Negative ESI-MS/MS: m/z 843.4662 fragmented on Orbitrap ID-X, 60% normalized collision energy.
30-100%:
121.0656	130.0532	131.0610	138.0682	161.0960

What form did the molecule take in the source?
[M-H]-
From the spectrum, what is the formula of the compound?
C43H65FN6O10
Formula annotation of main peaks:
121.0656 C8H9O-
Groups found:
lactone; ketone; alcohol; methoxy; tertiary amine; aniline nitrogen; carbamate
Can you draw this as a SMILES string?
CCC1OC(=O)C(C)(F)C(=O)C(C)C(OC2OC(C)CC(N(C)C)C2O)C(C)(OC)CC(C)C(=O)C(C)C2N(CCCCn3cc(-c4cccc(N)c4)nn3)C(=O)OC12C
Name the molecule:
Solithromycin
